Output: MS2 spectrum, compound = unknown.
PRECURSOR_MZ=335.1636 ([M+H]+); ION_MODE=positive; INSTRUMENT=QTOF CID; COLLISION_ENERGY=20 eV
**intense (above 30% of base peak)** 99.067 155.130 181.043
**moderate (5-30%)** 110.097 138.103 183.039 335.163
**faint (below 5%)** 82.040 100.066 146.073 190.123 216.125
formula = C17H23ClN4O
groups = secondary amine, benzene ring, aryl chloride
smiles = CC(C)(C)n1cc(CNC2CCCOc3c(Cl)cccc32)nn1
